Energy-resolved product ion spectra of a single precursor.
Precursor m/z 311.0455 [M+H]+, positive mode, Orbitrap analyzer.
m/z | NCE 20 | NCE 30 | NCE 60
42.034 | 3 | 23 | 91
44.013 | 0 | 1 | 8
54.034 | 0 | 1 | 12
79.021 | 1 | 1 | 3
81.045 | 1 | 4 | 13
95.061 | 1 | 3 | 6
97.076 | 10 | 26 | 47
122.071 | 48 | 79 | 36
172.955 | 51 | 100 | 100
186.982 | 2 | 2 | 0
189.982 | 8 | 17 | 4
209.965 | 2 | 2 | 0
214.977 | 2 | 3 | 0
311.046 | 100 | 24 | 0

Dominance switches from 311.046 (C13H13Cl2N4O+) to 172.955 (C7H3Cl2O+) across the collision energy range.
- What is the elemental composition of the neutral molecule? C13H12Cl2N4O
- In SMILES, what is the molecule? C(=O)(NN=Cc1cn(C)nc1C)c1cc(Cl)ccc1Cl
